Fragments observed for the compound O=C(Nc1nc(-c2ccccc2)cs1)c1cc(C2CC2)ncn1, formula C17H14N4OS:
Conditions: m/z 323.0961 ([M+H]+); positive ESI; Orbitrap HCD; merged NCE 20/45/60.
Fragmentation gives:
# peak_mz	norm. int.
65.0382	242
92.0491	337
94.0648	36
110.0597	101
119.0601	208
121.0757	233
135.0259	31
137.0707	173
203.0273	171
305.0856	31
323.0959	1000
